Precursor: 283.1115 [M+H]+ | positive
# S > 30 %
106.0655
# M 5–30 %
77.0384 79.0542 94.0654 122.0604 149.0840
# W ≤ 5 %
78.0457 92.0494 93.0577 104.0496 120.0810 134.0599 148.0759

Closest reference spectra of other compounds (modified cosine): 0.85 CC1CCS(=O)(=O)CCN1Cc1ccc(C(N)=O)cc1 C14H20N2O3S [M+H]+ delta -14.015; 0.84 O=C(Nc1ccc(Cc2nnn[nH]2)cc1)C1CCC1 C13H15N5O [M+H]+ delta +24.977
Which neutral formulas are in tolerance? C13H18N2O3S (+1.5 ppm), C10H19FN2O4S (-2.6 ppm), C12H23ClO3S (-5.0 ppm), C10H16F2N2O5 (+5.3 ppm); 31 CHNOPSFCl formulas within 10 ppm
What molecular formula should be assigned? C13H18N2O3S
Ion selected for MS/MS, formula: C13H19N2O3S+
Groups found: amide; sulfonamide; benzene ring
Suggested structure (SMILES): CC(=O)N(C)c1ccc(S(=O)(=O)NC2(C)CC2)cc1
Substance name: N-methyl-N-{4-[(1-methylcyclopropyl)sulfamoyl]phenyl}acetamide
Instrument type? Bruker timsTOF Pro 2
Energy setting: 60 eV
Collision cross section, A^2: 170.9
